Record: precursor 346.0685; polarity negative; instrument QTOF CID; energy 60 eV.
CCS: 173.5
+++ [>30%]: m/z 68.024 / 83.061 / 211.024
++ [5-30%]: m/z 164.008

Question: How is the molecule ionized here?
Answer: [M-H]-
Question: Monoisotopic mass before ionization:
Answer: 347.0761
Question: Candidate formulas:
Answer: C14H19FNO4PS (+0.4 ppm), C13H13ClF3N5O (-0.9 ppm), C9H20ClFN5O2PS (+2.8 ppm), C14H18ClNO7 (-4.0 ppm); 98 CHNOPSFCl formulas within 10 ppm
Question: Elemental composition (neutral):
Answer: C13H13ClF3N5O
Question: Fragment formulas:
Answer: 68.024 C2H2N3-
Question: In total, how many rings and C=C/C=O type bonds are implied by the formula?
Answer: 8
Question: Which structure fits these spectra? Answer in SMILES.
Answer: CC(C)n1ncnc1CNC(=O)c1ncc(C(F)(F)F)cc1Cl
